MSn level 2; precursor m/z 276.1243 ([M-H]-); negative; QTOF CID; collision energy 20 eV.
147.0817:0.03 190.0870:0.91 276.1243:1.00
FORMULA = C15H19NO4
FRAGMENTS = 190.0870 C11H12NO2-, 147.0817 C10H11O-
SMILES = C1c2cc(C)c(C)cc2OC1C(=O)NCC(C)C(=O)O
NAME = 3-[(5,6-dimethyl-2,3-dihydro-1-benzofuran-2-yl)formamido]-2-methylpropanoic acid
